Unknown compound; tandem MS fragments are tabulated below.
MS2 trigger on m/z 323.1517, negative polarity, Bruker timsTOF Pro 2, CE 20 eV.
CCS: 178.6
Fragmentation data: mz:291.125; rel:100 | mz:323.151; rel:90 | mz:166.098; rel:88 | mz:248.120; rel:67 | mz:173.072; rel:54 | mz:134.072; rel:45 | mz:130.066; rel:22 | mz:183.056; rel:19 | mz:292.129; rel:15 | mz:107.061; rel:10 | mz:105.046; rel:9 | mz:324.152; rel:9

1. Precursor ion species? [M-H]-
2. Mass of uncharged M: 324.1586
3. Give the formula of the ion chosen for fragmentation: C18H19N4O2-
4. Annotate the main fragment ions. 291.125 C17H15N4O-; 248.120 C16H14N3-; 166.098 C8H12N3O-
5. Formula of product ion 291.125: C17H15N4O-
6. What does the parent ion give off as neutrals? CH4O (methanol) to 291.125
7. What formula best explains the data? C18H20N4O2
8. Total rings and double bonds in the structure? 11
9. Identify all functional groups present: amide, methoxy, nitrile, benzene ring, pyrrolidine, imidazole
10. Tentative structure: COC1CC(c2ncc[nH]2)N(C(=O)CCc2ccc(C#N)cc2)C1
